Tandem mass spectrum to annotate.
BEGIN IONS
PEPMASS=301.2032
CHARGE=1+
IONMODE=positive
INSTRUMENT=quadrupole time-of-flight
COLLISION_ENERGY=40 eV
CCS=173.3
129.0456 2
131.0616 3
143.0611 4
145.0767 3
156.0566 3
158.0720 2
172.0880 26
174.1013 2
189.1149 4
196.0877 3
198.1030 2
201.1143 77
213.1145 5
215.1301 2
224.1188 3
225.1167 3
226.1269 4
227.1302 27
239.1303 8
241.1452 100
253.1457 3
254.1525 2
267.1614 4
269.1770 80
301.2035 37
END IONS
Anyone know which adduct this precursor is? [M+H]+. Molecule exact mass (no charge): 300.1950. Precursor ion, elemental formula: C17H25N4O+. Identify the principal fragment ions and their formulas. 269.1770 C16H21N4+; 241.1452 C14H17N4+; 227.1302 C13H15N4+; 201.1143 C11H13N4+; 172.0880 C10H10N3+. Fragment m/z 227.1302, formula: C13H15N4+. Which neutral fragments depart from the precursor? CH4O (methanol) to 269.1770. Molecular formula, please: C17H24N4O. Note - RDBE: 8. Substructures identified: methoxy; benzene ring; piperidine; pyrimidine. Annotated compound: 2-(4-methoxy-3-methylpiperidin-1-yl)-N,N-dimethylquinazolin-4-amine. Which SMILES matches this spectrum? COC1CCN(c2nc(N(C)C)c3ccccc3n2)CC1C.
